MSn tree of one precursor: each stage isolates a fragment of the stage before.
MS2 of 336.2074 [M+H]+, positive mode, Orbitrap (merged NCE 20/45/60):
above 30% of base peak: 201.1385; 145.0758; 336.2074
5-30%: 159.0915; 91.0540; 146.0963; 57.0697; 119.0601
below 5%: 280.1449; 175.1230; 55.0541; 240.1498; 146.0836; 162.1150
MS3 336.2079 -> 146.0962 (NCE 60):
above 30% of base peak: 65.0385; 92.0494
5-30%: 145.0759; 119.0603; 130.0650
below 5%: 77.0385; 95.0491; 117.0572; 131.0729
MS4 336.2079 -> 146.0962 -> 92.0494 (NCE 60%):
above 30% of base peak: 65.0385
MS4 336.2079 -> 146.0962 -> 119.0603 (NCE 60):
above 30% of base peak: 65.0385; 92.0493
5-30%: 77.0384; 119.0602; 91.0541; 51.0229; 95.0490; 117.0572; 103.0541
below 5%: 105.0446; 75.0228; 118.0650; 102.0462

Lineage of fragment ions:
C21H26N3O+ -(C11H14N2O)-> C10H12N+ -(C4H6)-> C6H6N+
Which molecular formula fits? C21H25N3O
Molecular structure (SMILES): c1cccc2c1nc(C(C)NC(=O)Cc1ccccc1)n2CC(C)C
